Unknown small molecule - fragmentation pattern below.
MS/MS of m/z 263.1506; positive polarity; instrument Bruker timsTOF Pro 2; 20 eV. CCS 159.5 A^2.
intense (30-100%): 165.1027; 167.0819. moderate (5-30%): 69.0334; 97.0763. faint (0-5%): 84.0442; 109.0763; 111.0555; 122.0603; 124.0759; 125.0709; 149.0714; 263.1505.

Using [M+H]+, the arithmetic 263.1506 - 1.0073 gives 262.1433 Da for M.
Considering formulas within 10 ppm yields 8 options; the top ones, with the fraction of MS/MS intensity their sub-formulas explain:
C13H18N4O2 +1.3 ppm, 100%
C10H19FN4O3 -3.0 ppm, 14%
C8H19ClN8 +4.6 ppm, 91%
C11H23N2O3P -5.0 ppm, 14%
Best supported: C13H18N4O2, mass error +1.3 ppm, RDBE 7.
Annotated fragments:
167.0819 C8H11N2O2+, loss of C5H8N2
165.1027 C9H13N2O+, loss of C4H6N2O
97.0763 C5H9N2+, loss of C8H10N2O2
69.0334 C4H5O+, loss of C9H14N4O
Verdict: Cc1cc(C)n(CC(C)C(=O)Nc2cc(C)on2)n1 (formula C13H18N4O2).
